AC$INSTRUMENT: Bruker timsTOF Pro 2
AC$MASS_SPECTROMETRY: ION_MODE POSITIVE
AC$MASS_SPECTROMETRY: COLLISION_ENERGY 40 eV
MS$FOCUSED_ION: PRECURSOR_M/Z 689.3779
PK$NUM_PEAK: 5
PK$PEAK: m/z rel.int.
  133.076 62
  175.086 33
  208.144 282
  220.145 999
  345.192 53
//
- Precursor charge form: [2M+H]+
- Which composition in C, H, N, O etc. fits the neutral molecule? C18H24N4O3
- Formula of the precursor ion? C36H49N8O6+
- Predicted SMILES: CCN1C(=O)CCC(CNC(=O)c2occc2C)C1c1cnn(C)c1
- Name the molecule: N-{[(2S,3R)-1-ethyl-2-(1-methyl-1H-pyrazol-4-yl)-6-oxopiperidin-3-yl]methyl}-3-methylfuran-2-carboxamide
